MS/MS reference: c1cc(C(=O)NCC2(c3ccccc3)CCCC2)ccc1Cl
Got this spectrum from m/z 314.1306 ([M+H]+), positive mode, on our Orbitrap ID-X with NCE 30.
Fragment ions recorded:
+++ (> 30 %) at m/z 156.021 [C7H7ClNO+]; 138.994 [C7H4ClO+]; 91.054 [C7H7+]; 81.070 [C6H9+].
++ (5–30 %) at m/z 159.117 [C12H15+]; 314.130 [C19H21ClNO+]; 117.070 [C9H9+]; 67.054 [C5H7+].
+ (≤ 5 %) at m/z 113.015 [C6H6Cl+].
